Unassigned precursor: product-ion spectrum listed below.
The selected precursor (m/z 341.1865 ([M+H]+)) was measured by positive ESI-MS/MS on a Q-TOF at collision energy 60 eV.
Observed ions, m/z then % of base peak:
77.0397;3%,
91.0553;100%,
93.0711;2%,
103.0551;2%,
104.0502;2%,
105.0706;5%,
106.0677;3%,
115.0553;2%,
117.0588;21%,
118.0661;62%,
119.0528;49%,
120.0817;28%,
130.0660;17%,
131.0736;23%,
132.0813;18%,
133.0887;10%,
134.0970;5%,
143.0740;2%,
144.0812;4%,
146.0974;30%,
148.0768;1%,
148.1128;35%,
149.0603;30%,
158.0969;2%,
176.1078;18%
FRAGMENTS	149.0603 C9H9O2+; 148.1128 C10H14N+; 146.0974 C10H12N+; 118.0661 C8H8N+; 91.0553 C7H7+
DIAGNOSTIC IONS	91.0553 = benzyl/tropylium
FORMULA	C20H24N2O3
RDBE	10
SMILES	COCc1ccccc1C(=O)NCc1ccccc1N1CCOCC1
